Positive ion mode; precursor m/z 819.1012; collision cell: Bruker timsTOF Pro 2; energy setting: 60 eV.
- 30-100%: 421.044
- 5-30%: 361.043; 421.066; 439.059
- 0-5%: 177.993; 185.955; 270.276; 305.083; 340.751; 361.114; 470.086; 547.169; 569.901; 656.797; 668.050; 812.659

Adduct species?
[2M+Na]+
Molecular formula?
C17H11ClF4N4O
Substructures:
amide, benzene ring, pyridine, pyrazole, trifluoromethyl, aryl fluoride, aryl chloride
What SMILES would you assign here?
Cc1ccc(F)c(NC(=O)c2cnn(-c3ncccc3Cl)c2C(F)(F)F)c1
